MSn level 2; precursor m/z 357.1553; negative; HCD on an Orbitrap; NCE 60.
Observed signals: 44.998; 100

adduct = [M+HCOO]-
formula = C16H24O6
rdbe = 5
name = Pyrenophorol
smiles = CC1CCC(O)C=CC(=O)OC(C)CCC(O)C=CC(=O)O1
